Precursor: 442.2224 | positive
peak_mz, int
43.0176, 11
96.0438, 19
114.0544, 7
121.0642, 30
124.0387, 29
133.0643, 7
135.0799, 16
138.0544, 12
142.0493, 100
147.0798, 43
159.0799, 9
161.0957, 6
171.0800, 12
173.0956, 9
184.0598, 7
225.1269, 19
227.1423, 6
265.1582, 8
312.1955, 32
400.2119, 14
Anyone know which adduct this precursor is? [M+H]+
Molecule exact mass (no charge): 441.2151
What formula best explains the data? C25H31NO6
Which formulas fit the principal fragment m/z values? 312.1955 C20H26NO2+, 147.0798 C10H11O+, 142.0493 C6H8NO3+, 124.0387 C6H6NO2+, 121.0642 C8H9O+
Assign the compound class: Lipids and lipid-like molecules > Steroids and steroid derivatives > Pregnane steroids
Putative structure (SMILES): CC(=O)OCC(=O)C12N=C(C)OC1CC1C3CCC4=CC(=O)C=CC4(C)C3C(O)CC12C
Name: Deflazacort
Which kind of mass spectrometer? Orbitrap ID-X
Energy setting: NCE 45%
